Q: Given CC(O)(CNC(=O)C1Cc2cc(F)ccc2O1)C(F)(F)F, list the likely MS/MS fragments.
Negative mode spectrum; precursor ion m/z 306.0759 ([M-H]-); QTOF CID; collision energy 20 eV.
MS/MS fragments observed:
#peak_mz|I
236.073|100
218.062|17
192.047|12
306.077|12
137.041|3
165.035|3
193.067|2
